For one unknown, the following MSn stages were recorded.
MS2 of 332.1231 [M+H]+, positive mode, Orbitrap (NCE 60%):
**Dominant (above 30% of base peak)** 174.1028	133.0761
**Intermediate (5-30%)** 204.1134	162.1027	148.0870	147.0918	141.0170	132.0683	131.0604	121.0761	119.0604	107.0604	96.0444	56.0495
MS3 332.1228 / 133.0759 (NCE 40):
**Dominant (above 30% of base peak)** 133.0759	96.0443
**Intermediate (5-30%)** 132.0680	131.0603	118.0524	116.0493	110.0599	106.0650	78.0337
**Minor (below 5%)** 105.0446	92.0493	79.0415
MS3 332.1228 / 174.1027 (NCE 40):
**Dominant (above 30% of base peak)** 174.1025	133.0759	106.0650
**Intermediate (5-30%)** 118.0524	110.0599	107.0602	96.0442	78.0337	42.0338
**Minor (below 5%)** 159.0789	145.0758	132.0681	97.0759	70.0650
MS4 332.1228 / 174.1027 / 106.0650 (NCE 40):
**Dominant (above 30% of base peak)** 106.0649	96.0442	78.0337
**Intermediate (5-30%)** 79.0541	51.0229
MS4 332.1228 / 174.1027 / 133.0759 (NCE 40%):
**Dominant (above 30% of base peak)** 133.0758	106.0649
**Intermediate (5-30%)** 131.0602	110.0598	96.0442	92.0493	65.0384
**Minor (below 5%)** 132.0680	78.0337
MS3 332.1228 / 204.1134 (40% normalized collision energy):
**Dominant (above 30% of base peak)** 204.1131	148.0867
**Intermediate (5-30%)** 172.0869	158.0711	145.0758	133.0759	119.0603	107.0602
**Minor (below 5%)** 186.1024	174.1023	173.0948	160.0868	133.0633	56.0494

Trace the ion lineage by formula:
C17H19FN3OS+, minus C9H10FNOS gives C8H9N2+
C17H19FN3OS+, minus C7H7FOS gives C10H12N3+, minus C3H4N2 gives C7H8N+
C17H19FN3OS+, minus C7H7FOS gives C10H12N3+, minus C2H3N gives C8H9N2+
C17H19FN3OS+, minus C6H5FS gives C11H14N3O+
{"formula": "C17H18FN3OS", "smiles": "c1cccnc1N1CC(N(C)C(=O)CSc2ccc(F)cc2)C1"}
